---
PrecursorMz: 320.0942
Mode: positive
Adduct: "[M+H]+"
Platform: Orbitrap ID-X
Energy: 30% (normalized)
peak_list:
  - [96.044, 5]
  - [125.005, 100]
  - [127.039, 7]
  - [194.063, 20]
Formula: C16H17NO4S
Fragments: 194.063 C10H12NOS+, 127.039 C6H7O3+, 125.005 C6H5OS+, 96.044 C5H6NO+
Rdbe: 9
Smiles: Cc1cc(OC2CCN(C(=O)c3ccc(C)s3)C2)cc(=O)o1
